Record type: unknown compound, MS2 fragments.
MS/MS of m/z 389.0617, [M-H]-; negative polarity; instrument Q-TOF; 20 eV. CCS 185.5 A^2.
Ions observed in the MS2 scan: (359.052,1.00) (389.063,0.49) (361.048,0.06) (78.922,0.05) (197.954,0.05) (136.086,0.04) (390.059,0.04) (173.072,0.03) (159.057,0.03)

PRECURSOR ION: C17H18BrN4O2-
FRAGMENTS: 359.052 C16H16BrN4O-, 173.072 C10H9N2O-, 159.057 C9H7N2O-
NEUTRAL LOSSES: CH2O (formaldehyde) to 359.052
FORMULA: C17H19BrN4O2
GROUPS: amide, pyridine, aryl bromide
NAME: rac-(2R,3R)-2-(5-bromopyridin-3-yl)-N-{2-[(pyridin-4-yl)amino]ethyl}oxolane-3-carboxamide
SMILES: n1ccc(NCCNC(=O)C2CCOC2c2cncc(Br)c2)cc1
